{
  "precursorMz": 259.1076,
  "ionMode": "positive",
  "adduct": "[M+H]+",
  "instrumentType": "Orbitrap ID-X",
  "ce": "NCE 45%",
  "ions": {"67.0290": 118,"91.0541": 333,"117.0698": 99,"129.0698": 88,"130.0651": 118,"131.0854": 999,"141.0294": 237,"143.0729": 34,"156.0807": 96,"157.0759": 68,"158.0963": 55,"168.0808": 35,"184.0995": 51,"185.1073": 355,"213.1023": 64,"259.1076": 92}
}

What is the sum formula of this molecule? C14H14N2O3. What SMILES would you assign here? O=C(O)c1coc(N2CCC(c3ccccc3)C2)n1.
